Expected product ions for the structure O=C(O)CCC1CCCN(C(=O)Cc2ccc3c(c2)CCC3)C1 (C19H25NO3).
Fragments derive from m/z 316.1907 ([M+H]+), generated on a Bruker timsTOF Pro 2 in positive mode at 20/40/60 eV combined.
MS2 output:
316.192 100 C19H26NO3+
158.118 19 C8H16NO2+
140.108 71 C8H14NO+
131.086 69 C10H11+
116.063 8 C9H8+
96.082 43 C6H10N+
91.055 14 C7H7+
